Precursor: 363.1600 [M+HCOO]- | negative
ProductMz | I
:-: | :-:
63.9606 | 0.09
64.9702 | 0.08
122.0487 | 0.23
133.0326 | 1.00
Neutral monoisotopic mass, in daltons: 318.1613
Candidate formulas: C13H24FN4O2P (-0.9 ppm), C14H26N2O4S (+1.5 ppm), C12H25F3N2O2S (+9.2 ppm); 32 CHNOPSFCl formulas within 10 ppm
Predicted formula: C14H26N2O4S
Annotation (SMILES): O=C(NCC1CCCCS1(=O)=O)N1CCCCC1CCO
Instrument: Bruker timsTOF Pro 2
Collision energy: 60 eV
CCS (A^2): 193.6
